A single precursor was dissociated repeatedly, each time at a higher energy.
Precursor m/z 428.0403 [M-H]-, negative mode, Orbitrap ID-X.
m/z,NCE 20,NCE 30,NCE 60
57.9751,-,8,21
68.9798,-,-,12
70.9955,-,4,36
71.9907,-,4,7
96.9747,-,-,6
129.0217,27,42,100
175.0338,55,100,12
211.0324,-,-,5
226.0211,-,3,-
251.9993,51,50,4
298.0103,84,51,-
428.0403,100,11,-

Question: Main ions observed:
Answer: 175.0338 C9H7N2S-; 68.9798 C3HS-
Question: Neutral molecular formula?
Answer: C19H16ClN5OS2
Question: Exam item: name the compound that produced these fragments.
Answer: 2-[2-(4-chloro-3,5-dimethyl-1H-pyrazol-1-yl)-1,3-thiazol-4-yl]-N-(4-phenyl-1,3-thiazol-2-yl)acetamide
Question: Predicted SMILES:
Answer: Cc1nn(-c2nc(CC(=O)Nc3nc(-c4ccccc4)cs3)cs2)c(C)c1Cl
